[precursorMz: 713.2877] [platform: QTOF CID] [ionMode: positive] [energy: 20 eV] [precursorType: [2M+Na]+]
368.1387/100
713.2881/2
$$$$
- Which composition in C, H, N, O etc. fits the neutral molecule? C18H20FN3O3
